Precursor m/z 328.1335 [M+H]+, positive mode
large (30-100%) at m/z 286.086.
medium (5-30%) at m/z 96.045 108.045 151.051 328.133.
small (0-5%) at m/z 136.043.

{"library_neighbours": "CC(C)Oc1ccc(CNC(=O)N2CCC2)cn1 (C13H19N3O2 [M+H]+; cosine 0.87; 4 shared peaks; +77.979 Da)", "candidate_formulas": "C7H18F5N7S (-0.7 ppm), C19H18FNO3 (-2.6 ppm), C14H21N3O4S (+2.9 ppm), C9H22ClN7O2S (+5.5 ppm), C14H22ClN5S (-6.8 ppm); 50 CHNOPSFCl formulas within 10 ppm", "formula": "C14H21N3O4S", "fragments": "286.086 C11H16N3O4S+, 151.051 C7H7N2O2+, 108.045 C6H6NO+", "neutral_losses": "C3H6 (propene) to 286.086", "smiles": "CC(C)Oc1ccc(CNC(=O)N2CCS(=O)(=O)CC2)cn1", "instrument": "Bruker timsTOF Pro 2", "collision_energy": "20 eV"}
